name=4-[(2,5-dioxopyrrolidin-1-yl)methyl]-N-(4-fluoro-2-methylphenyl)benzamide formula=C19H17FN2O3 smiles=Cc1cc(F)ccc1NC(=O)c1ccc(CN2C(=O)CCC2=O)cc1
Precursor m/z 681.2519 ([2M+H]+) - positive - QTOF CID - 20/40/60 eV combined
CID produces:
[150.034, 6]
[216.065, 12] [C12H10NO3+]
[242.098, 7] [C15H13FNO+]
[341.130, 100] [C19H18FN2O3+]
